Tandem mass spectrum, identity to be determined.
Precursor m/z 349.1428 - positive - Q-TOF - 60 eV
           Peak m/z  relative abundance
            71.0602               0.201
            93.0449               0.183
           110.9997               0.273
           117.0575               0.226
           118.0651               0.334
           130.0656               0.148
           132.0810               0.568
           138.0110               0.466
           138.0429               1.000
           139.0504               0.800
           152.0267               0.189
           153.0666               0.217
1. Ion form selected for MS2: [M+H]+
2. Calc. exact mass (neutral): 348.1353
3. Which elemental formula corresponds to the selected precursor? C17H22ClN4O2+
4. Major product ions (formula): 153.0666 C7H9N2O2+; 152.0267 C8H7ClN+; 139.0504 C6H7N2O2+; 138.0110 C7H5ClN+; 132.0810 C9H10N+; 118.0651 C8H8N+; 117.0575 C8H7N+; 110.9997 C6H4Cl+
5. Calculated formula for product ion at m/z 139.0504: C6H7N2O2+
6. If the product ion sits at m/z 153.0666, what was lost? C10H13ClN2
7. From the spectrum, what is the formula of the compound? C17H21ClN4O2
8. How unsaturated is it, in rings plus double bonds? 9
9. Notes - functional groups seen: amide; methoxy; aniline nitrogen; benzene ring; piperazine; pyrazole; aryl chloride
10. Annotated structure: COc1c(C(=O)N2CCN(c3ccc(Cl)cc3)CC2)c(C)nn1C
